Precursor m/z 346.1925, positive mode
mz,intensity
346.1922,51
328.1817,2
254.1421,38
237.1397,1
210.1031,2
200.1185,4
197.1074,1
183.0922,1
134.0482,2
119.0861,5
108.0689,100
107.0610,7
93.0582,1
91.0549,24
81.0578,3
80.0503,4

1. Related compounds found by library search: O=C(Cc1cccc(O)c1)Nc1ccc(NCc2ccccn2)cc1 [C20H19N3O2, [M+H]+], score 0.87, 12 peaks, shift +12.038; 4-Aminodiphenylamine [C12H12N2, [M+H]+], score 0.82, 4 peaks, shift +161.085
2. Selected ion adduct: [M+H]+
3. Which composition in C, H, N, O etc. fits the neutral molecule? C22H23N3O
4. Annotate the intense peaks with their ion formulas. 254.1421 C16H18N2O+; 108.0689 C6H8N2+; 91.0549 C7H7+
5. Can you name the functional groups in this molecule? amide; aniline nitrogen; benzene ring; pyridine
6. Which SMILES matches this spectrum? CCC(C(=O)Nc1ccc(NCc2ccccn2)cc1)c1ccccc1
7. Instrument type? Bruker timsTOF Pro 2
8. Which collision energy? 20/40/60 eV combined
9. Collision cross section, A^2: 198.1
